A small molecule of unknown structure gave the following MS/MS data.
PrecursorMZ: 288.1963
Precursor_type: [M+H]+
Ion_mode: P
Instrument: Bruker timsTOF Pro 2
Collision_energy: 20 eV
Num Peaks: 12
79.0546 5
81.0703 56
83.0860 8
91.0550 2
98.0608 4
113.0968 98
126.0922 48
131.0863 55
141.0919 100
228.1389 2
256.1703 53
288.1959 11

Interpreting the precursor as [M+H]+ gives M = 288.1963 - 1.0073, i.e. 287.1890 Da.
7 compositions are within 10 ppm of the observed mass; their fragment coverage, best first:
C18H25NO2 +1.7 ppm, 87%
C15H26FNO3 -2.3 ppm, 74%
C11H22FN7O +7.1 ppm, 52%
C11H25N7S -0.7 ppm, 16%
Assigned: C18H25NO2; ppm error +1.7; rings + double bonds 7.
Subformula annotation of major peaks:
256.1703 C17H22NO+, loss of methanol (CH4O)
141.0919 C8H13O2+, loss of C10H13N
131.0863 C10H11+, loss of C8H15NO2
126.0922 C7H12NO+, loss of C11H14O
113.0968 C7H13O+, loss of C11H13NO
83.0860 C6H11+, loss of C12H15NO2
81.0703 C6H9+, loss of C12H17NO2
What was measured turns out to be COCCC1(C(=O)NCC2CC2c2ccccc2)CCC1, i.e. C18H25NO2.
